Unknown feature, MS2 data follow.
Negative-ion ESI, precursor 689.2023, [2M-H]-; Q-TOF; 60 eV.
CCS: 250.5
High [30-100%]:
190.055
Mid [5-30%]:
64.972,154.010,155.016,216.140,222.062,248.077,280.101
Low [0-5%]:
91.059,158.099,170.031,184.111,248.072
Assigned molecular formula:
C15H20FNO5S
Top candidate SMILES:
COC1CC(CCNS(=O)(=O)c2cc(C)cc(C(=O)O)c2F)C1
Which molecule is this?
2-fluoro-3-{[2-(3-methoxycyclobutyl)ethyl]sulfamoyl}-5-methylbenzoic acid
